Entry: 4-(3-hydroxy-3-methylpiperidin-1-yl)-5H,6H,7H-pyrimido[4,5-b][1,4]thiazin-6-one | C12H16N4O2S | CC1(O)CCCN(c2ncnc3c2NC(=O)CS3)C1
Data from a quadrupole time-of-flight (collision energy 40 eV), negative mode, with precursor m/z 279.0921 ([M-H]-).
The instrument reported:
# BIG PEAKS (above 30% of base peak)
151.0084 [C5H3N4S-],161.0468 [C7H5N4O-],167.0400 [C6H7N4S-],195.0349 [C7H7N4OS-],261.0811 [C12H13N4OS-]
# MID-SIZE PEAKS (5-30%)
133.0274,147.0421 [C7H5N3O-],150.0007,162.0550,165.0241 [C6H5N4S-],179.0029 [C6H3N4OS-],180.0106,193.0193 [C7H5N4OS-],233.0863 [C11H13N4S-],237.0809 [C10H13N4OS-],279.0911 [C12H15N4O2S-]
CCS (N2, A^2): 160.5
